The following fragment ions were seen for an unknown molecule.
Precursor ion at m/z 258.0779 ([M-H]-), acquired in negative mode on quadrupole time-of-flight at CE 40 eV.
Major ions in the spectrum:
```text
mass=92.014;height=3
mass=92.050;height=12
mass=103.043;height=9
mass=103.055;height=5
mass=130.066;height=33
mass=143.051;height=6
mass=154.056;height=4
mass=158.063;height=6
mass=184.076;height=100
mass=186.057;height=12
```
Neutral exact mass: 259.0845
Identify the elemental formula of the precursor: C14H12NO4-
What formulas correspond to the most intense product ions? 184.076 C12H10NO-, 130.066 C9H8N-, 92.050 C6H6N-
Give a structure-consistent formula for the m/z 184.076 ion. C12H10NO-
Loss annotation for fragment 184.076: C2H2O3
Anyone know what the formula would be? C14H13NO4
What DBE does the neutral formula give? 9
Functional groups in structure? carboxylic acid; amide; benzene ring; furan
Resolved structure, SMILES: O=C(O)CCc1ccc(NC(=O)c2ccoc2)cc1
